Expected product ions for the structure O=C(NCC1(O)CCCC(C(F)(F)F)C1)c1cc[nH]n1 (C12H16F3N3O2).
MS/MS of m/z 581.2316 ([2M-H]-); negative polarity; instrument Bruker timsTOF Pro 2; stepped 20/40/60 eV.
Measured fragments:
medium (5 to 30%):
270.106 [C12H14F2N3O2-]
tall (over 30%):
290.112 [C12H15F3N3O2-]
CCS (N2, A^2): 240.0
